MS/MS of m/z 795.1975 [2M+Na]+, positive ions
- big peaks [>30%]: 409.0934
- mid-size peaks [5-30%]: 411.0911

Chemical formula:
C20H19ClN2O4
Parent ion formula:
C40H38Cl2N4NaO8+
MS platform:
Bruker timsTOF Pro 2
Energy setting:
20 eV
Collision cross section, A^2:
271.8
